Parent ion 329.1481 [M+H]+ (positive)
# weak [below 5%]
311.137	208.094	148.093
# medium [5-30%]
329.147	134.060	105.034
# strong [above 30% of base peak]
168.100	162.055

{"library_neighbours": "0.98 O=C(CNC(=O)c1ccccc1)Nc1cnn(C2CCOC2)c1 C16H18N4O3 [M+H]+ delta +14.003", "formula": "C16H19F3N2O2", "precursor_ion": "C16H20F3N2O2+", "fragments": "168.100 C7H13F3N+, 162.055 C9H8NO2+, 105.034 C7H5O+", "diagnostic_ions": "105.034 = benzoyl", "groups": "amide; benzene ring; pyrrolidine; trifluoromethyl", "smiles": "c1ccc(C(=O)NCC(=O)N2CCC(C(F)(F)F)C2(C)C)cc1", "name": "N-{2-[2,2-dimethyl-3-(trifluoromethyl)pyrrolidin-1-yl]-2-oxoethyl}benzamide", "instrument": "Bruker timsTOF Pro 2", "collision_energy": "20 eV", "ccs": "173.6"}
